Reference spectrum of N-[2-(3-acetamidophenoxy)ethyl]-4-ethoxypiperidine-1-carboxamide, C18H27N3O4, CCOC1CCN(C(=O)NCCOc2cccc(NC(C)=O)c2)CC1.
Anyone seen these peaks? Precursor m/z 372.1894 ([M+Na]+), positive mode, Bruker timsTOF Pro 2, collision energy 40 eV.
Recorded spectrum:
Mass,Relative
158.0700,81
174.0424,73
174.0523,118
199.1436,647
199.1666,88
243.0749,999
244.0837,46
372.1900,457
Ion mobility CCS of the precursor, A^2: 188.4
